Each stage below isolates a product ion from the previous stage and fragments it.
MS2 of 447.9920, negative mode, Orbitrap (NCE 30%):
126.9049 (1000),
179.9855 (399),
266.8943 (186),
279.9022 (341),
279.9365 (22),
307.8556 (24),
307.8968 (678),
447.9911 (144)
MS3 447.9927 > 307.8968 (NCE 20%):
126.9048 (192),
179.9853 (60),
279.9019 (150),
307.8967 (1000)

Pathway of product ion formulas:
C15H16ClIN3O3- -(C7H12N2O)-> C8H4ClINO2-
ADDUCT: [M-H]-
FORMULA: C15H17ClIN3O3
SMILES: C=CC(=O)N1CCN(C(=O)CNc2cc(I)c(Cl)cc2O)CC1
NAME: K-Ras(G12C) inhibitor 12
